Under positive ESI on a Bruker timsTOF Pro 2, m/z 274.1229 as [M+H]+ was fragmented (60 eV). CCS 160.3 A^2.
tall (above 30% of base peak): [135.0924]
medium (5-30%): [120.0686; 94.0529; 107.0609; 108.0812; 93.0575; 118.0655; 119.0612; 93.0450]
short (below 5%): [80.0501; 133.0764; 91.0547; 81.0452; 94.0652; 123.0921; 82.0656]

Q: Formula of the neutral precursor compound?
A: C11H19N3O3S
Q: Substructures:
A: methoxy, sulfonamide, imidazole
Q: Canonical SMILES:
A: S(=O)(=O)(CCOC)NCc1cn2c(n1)CCCC2
